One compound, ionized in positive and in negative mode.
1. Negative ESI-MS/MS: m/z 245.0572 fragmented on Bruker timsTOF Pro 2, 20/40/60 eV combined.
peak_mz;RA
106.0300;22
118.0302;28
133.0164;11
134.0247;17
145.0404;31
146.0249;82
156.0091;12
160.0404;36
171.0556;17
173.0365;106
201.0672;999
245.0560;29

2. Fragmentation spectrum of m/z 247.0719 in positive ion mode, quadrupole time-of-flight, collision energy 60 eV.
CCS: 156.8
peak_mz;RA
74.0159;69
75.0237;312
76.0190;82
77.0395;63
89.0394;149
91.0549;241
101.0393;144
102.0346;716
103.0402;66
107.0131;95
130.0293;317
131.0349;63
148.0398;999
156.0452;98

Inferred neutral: 246.0645 from 245.0572 as [M-H]-, 246.0646 from 247.0719 as [M+H]+
Question: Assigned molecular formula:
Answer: C12H10N2O4
Question: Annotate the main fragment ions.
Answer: from the [M-H]- precursor, 201.0672 C11H9N2O2-; 173.0365 C9H5N2O2-; 145.0404 C8H5N2O-
Question: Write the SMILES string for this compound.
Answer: C(=O)(O)c1cc(-c2ccc3c(c2)OCCO3)[nH]n1
